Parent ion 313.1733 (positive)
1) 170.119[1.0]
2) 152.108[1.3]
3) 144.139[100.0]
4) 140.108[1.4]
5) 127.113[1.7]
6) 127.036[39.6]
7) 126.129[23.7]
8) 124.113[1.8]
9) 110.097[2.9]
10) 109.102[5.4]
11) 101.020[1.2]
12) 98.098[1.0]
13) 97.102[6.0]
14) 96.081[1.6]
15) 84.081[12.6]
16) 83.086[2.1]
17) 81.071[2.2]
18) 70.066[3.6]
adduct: [M+H]+
neutral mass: 312.1649
formula: C16H22F2N2O2
fragments: 144.139 C8H18NO+, 127.036 C7H5F2+, 126.129 C8H16N+, 97.102 C7H13+, 84.081 C5H10N+
groups: alcohol, urea, benzene ring, piperidine, aryl fluoride
smiles: CC(CO)C1CCN(C(=O)NCc2cc(F)ccc2F)CC1
instrument: Bruker timsTOF Pro 2
collision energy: 40 eV
